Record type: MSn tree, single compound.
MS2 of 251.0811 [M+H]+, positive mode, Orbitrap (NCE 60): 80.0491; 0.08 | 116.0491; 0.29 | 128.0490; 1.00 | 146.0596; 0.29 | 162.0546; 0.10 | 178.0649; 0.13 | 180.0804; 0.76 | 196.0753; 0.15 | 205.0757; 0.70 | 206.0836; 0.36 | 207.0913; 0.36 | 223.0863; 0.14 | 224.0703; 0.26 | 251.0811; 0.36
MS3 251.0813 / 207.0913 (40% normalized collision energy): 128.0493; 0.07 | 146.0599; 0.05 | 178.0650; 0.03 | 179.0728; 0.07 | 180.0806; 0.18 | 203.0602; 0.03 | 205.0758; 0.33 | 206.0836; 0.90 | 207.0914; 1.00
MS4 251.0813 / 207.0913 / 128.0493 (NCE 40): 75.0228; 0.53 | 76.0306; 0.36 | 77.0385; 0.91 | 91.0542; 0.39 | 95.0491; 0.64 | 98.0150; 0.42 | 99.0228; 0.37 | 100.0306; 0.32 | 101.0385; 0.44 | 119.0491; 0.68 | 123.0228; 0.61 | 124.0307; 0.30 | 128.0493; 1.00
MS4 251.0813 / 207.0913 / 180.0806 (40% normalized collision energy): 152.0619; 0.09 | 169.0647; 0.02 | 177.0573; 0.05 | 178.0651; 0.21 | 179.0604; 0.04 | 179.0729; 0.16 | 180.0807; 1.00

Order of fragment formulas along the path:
C15H11N2O2+, minus CO2 gives C14H11N2+, minus C5H5N gives C9H6N+
C15H11N2O2+, minus CO2 gives C14H11N2+, minus CHN gives C13H10N+
1. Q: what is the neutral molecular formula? C15H10N2O2
2. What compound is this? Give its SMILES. O=C(O)c1cc(-c2cccnc2)nc2ccccc12
